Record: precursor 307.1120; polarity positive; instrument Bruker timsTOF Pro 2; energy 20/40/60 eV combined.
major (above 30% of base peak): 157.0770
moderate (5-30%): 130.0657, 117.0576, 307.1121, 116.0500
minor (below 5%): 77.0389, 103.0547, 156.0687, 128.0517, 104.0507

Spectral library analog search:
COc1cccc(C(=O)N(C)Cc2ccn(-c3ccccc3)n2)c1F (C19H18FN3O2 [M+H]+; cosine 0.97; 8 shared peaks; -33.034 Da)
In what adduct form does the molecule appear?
[M+H]+
Formulas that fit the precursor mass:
C20H15FO2 (-2.9 ppm), C15H18N2O3S (+3.0 ppm), C18H14F4 (+5.1 ppm), C14H21Cl2FN2 (-6.1 ppm), C9H21Cl2FN4O2 (+7.1 ppm); 53 CHNOPSFCl formulas within 10 ppm
Molecular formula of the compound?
C15H18N2O3S
Looking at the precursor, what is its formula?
C15H19N2O3S+
Are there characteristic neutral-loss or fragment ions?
77.0389 = phenyl
Structure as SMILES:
O=S(=O)(Cc1ccn(-c2ccccc2)n1)CC1CCCO1
